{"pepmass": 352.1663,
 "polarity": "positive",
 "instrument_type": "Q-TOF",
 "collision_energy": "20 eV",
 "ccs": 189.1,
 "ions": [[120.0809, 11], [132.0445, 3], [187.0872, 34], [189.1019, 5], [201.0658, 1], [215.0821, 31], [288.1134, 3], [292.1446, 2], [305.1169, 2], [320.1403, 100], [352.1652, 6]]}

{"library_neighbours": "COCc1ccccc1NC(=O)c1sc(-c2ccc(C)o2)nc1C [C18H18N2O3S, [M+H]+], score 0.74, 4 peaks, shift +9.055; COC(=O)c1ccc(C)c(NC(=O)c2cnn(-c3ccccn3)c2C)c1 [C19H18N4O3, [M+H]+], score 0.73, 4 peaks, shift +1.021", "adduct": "[M+H]+", "formula": "C20H21N3O3", "fragments": "320.1403 C19H18N3O2+; 215.0821 C12H11N2O2+; 189.1019 C11H13N2O+; 187.0872 C11H11N2O+; 120.0809 C8H10N+", "neutral_losses": "CH4O (methanol) to 320.1403", "smiles": "n1c(-c2ccccc2OC)c(C(=O)Nc2cccc(COC)c2)cn1C", "name": "N-[3-(methoxymethyl)phenyl]-3-(2-methoxyphenyl)-1-methyl-1H-pyrazole-4-carboxamide"}
